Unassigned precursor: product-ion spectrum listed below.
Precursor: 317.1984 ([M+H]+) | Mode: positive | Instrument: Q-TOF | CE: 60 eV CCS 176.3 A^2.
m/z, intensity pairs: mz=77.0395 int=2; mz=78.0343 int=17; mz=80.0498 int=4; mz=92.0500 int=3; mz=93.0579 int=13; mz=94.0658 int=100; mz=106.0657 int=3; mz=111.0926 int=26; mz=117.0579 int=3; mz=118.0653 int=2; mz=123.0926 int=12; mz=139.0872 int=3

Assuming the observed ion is [M+H]+, M is 317.1984 - 1.0073 = 316.1911 Da.
Of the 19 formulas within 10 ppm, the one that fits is C17H24N4O2 (+3.8 ppm, RDBE 8).
Consistent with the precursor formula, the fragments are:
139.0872 C7H11N2O+, loss of C10H14N2O
123.0926 C7H11N2+, loss of C10H14N2O2
111.0926 C6H11N2+, loss of C11H14N2O2
94.0658 C6H8N+, loss of C11H17N3O2
93.0579 C6H7N+, loss of C11H18N3O2
80.0498 C5H6N+, loss of C12H19N3O2
78.0343 C5H4N+, loss of C12H21N3O2
Possible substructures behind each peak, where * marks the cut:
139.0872 *NC(=O)C(C)n1cccc1
123.0926 *C(*)c1c(C)nn(C)c1C
111.0926 *c1c(C)nn(C)c1C
94.0658 *C(C)n1cccc1
Structure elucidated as C1CC(NC(=O)C(C)n2cccc2)C(c2c(C)nn(C)c2C)O1; its formula is C17H24N4O2.
